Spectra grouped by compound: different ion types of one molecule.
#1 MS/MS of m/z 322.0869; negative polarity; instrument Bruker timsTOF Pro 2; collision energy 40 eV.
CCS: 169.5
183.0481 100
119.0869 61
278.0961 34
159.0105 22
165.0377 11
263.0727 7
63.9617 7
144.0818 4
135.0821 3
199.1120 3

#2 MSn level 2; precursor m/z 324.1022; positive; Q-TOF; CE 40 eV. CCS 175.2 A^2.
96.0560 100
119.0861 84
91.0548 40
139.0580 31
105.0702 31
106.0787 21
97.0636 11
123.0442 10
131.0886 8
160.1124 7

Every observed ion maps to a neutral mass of 323.0942 from 322.0869 as [M-H]-, 323.0949 from 324.1022 as [M+H]+.
Neutral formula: C14H17N3O4S. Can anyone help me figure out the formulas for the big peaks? from the [M+H]+ precursor, 139.0580 C8H11S+; 119.0861 C9H11+; 106.0787 C8H10+; 105.0702 C8H9+; 96.0560 C4H6N3+. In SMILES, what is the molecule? c1c(C)cc(C)c(S(=O)(=O)Nc2cnn(C)c2C(=O)O)c1C.
